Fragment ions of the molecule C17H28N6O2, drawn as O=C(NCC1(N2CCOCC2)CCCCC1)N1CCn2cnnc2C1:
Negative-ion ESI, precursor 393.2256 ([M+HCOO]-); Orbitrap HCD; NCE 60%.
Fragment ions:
44.998 999
68.025 74
81.033 358
82.041 106
96.057 55
121.052 28
123.068 779
